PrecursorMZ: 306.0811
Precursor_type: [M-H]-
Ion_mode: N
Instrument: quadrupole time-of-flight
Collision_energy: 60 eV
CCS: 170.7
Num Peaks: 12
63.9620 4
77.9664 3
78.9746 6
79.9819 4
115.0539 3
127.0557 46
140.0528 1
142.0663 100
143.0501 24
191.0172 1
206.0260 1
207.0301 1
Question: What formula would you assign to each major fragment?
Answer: 127.0557 C10H7-; 79.9819 H2NO2S-; 78.9746 HNO2S-; 77.9664 NO2S-; 63.9620 O2S-
Question: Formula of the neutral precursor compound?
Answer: C15H17NO4S
Question: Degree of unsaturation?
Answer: 8
Question: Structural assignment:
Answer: CC(C)C(NS(=O)(=O)c1ccc2ccccc2c1)C(=O)O
